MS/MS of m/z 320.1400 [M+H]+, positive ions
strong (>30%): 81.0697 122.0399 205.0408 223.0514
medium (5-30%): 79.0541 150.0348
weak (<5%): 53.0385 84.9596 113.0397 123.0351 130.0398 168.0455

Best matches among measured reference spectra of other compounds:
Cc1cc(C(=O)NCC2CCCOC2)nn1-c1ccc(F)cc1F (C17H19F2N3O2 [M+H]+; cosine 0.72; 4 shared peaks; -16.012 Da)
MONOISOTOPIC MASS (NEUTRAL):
319.1332
Candidate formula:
C16H18FN3O3
Canonical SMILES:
O=C(NC1CCC(O)CC1)c1nn(-c2ccccc2F)cc1O
Which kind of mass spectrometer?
Orbitrap ID-X
Energy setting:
60% (normalized)
